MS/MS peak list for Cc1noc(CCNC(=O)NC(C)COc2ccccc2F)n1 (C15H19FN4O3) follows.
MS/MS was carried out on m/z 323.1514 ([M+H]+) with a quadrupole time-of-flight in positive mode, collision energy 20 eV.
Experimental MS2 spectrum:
99.0561 0.37
128.0826 1.00
153.0718 0.08
154.0618 0.10
170.0982 0.50
323.1524 0.08
